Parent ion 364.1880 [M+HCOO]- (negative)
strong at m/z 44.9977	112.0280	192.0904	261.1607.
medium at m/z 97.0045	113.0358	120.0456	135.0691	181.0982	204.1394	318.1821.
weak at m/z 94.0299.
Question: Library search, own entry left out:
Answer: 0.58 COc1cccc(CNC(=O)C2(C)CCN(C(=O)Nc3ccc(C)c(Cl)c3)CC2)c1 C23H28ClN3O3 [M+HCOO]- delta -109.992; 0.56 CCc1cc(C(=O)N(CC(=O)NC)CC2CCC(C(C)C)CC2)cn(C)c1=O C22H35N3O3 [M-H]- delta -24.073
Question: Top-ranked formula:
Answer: C17H25N3O3
Question: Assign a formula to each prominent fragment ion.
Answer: 318.1821 C17H24N3O3-, 261.1607 C15H21N2O2-, 192.0904 C10H12N2O2-, 181.0982 C9H13N2O2-, 135.0691 C8H9NO-, 120.0456 C7H6NO-, 113.0358 C4H5N2O2-, 112.0280 C4H4N2O2-
Question: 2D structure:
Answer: CCc1cc(C(=O)N(CC(=O)NC)CC2CCC2)cn(C)c1=O
Question: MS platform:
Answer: Orbitrap ID-X, MSn scans merged into one pseudo-MS2
Question: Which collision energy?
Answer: NCE 15/20/40/60 merged
